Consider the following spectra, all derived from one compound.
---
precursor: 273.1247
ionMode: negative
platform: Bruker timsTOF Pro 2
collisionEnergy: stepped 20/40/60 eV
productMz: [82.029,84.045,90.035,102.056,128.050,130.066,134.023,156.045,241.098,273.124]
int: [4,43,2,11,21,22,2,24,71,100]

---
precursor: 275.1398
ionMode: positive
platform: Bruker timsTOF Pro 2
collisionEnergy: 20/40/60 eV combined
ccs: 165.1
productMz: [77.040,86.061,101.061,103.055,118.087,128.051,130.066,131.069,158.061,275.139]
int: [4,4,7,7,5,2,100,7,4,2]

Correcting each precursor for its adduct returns 274.1320 from 273.1247 as [M-H]-; 274.1325 from 275.1398 as [M+H]+.
Empirical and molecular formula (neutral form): C15H18N2O3. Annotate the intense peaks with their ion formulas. from the [M-H]- precursor, 241.098 C14H13N2O2-, 156.045 C10H6NO-, 130.066 C9H8N-, 128.050 C9H6N-, 84.045 C4H6NO-. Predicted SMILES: COC(=O)CCCNC(=O)Cc1c[nH]c2ccccc12.
